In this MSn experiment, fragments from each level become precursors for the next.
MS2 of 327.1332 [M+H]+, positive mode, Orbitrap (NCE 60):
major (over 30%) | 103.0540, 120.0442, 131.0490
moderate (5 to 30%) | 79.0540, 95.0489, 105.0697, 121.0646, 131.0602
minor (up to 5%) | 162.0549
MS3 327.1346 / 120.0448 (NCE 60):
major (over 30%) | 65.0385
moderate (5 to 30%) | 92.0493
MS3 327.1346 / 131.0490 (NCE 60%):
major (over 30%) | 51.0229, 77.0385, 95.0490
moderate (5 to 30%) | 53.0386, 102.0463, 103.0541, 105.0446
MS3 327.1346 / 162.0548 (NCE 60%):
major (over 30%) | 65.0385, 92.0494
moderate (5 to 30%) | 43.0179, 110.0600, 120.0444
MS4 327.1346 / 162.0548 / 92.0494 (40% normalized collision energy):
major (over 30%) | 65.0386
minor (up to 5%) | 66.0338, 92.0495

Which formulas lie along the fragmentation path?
C18H19N2O4+, minus C11H13NO3 gives C7H6NO+
C18H19N2O4+, minus C9H12N2O3 gives C9H7O+
C18H19N2O4+, minus C9H11NO2 gives C9H8NO2+, minus C3H2O2 gives C6H6N+
Molecular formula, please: C18H18N2O4. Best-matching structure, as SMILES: CC(=O)Nc1ccc(C(=O)NCCc2ccc(C(=O)O)cc2)cc1.
